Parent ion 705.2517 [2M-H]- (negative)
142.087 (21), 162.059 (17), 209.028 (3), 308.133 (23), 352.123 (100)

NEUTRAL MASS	353.1297
FORMULA	C17H23NO5S
PRECURSOR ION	C34H45N2O10S2-
FRAGMENTS	352.123 C17H22NO5S-; 308.133 C16H22NO3S-; 162.059 C6H12NO2S-; 142.087 C7H12NO2-
SMILES	O=C(O)CC1CCCCN1S(=O)(=O)CCc1ccc2c(c1)CCO2
INSTRUMENT	Bruker timsTOF Pro 2
COLLISION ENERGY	40 eV
CCS	252.5
